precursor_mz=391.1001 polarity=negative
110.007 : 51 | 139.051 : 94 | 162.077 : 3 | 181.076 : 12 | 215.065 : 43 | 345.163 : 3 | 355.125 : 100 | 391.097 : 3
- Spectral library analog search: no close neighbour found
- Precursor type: [M+Cl]-
- What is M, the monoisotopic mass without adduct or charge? 356.1307
- Formulas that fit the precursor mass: C18H20N4O2S (0.0 ppm), C10H21FN6O5S (+8.1 ppm), C15H30ClO3PS (-9.8 ppm); 80 CHNOPSFCl formulas within 10 ppm
- Anyone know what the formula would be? C18H20N4O2S
- Which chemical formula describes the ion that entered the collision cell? C18H20ClN4O2S-
- Peak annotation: 355.125 C18H19N4O2S-; 215.065 C12H11N2S-; 139.051 C6H7N2O2-; 110.007 C5H4NS-
- Identify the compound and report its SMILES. C(Sc1ccccn1)c1cccc(NC(=O)CNC2(C(N)=O)CC2)c1
- Which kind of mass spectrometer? Bruker timsTOF Pro 2
- CE: stepped 20/40/60 eV
- CCS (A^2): 267.4
